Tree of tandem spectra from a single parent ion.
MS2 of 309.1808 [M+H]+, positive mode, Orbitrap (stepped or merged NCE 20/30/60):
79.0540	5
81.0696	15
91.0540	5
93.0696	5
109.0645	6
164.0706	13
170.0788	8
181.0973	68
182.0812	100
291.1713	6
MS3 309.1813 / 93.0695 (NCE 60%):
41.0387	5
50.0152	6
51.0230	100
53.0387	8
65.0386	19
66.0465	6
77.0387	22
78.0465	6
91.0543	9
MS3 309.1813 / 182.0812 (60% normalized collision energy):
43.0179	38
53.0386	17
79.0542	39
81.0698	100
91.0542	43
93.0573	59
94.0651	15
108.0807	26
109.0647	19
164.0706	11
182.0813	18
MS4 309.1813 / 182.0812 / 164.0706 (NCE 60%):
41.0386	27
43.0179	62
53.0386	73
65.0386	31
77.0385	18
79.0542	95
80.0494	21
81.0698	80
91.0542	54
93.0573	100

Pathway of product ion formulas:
C16H25N2O4+, minus C9H16N2O4 gives C7H9+
Which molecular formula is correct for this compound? C16H24N2O4. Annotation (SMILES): CCc1[nH]c(=O)c(C(=O)NC2(CCO)CCOCC2)cc1C.
